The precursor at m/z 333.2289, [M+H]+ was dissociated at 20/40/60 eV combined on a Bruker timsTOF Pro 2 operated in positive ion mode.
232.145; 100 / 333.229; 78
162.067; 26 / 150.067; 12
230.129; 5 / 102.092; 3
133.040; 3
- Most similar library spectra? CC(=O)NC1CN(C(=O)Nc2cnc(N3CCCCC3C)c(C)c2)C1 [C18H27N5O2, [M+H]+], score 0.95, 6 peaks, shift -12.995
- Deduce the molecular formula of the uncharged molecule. C18H28N4O2
- Write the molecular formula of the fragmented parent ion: C18H29N4O2+
- Interpreted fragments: 232.145 C13H18N3O+, 162.067 C8H8N3O+, 150.067 C7H8N3O+
- Functional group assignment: alcohol, urea, pyridine
- Any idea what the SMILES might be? O=C(NCc1ccnc(N2CCCCCC2)c1)N(CCO)C1CC1
